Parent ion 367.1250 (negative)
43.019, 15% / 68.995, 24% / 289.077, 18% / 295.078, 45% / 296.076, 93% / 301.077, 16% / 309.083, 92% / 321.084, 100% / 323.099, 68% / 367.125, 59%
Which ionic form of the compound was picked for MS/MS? [M-H]-. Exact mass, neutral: 368.1336. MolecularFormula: C21H18F2N2O2. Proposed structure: Oc1c(F)cc(-c2cnccc2-c2ccc(N3CCOCC3)cc2)cc1F. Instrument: Orbitrap ID-X. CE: NCE 60%.
